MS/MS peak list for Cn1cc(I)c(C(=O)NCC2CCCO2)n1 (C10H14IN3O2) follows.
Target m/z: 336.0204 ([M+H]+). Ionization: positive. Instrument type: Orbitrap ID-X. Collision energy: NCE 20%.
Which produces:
mz,intensity
57.070,2
67.054,6
84.081,2
85.065,52
234.936,46
251.963,62
252.947,29
257.976,2
263.962,5
318.010,22
336.020,100
